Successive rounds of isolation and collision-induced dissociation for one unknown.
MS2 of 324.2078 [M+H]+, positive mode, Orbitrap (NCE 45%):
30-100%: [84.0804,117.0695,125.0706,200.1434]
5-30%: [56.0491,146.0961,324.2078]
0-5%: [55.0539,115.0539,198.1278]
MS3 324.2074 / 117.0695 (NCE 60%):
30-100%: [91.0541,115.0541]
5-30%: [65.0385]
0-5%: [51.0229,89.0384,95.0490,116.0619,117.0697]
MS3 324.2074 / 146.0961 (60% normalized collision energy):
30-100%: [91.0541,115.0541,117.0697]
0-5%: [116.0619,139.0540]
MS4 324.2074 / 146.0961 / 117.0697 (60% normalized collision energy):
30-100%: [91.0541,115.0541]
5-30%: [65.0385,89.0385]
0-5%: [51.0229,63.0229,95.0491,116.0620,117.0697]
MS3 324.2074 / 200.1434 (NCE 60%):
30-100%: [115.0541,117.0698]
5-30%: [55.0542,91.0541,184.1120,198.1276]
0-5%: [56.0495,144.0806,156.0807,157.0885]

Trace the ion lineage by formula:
C20H26N3O+, minus C11H17N3O gives C9H9+
C20H26N3O+, minus C10H14N2O gives C10H12N+, minus CH3N gives C9H9+
C20H26N3O+, minus C6H8N2O gives C14H18N+
Determine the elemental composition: C20H25N3O
SMILES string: CCc1cnc(OC2CCN(C3Cc4ccccc4C3)CC2)nc1
